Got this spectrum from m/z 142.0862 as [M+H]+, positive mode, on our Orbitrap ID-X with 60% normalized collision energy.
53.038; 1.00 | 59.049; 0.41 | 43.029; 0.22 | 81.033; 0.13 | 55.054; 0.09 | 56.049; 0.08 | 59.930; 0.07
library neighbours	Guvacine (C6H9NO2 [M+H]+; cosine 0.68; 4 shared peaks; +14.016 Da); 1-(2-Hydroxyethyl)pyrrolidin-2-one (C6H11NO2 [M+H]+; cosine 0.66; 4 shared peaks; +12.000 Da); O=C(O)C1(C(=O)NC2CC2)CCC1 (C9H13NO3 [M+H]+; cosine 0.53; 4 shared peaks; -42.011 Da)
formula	C7H11NO2
fragments	81.033 C5H5O+, 59.049 C3H7O+, 56.049 C3H6N+, 55.054 C4H7+, 53.038 C4H5+
smiles	COC(=O)C1=CCCNC1
name	Guvacoline
reported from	Areca catechu
